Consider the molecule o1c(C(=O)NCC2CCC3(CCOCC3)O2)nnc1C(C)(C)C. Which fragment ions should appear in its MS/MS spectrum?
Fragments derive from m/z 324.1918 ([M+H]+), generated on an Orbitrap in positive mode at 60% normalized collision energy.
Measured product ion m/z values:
57.0696 32 C4H9+
67.0539 11 C5H7+
71.0236 26 C2H3N2O+
79.0538 37 C6H7+
81.0694 7 C6H9+
91.0538 100 C7H7+
93.0695 16 C7H9+
95.0487 10 C6H7O+
107.0851 16 C8H11+
117.0695 16 C9H9+
119.0851 27 C9H11+
127.0862 26 C6H11N2O+
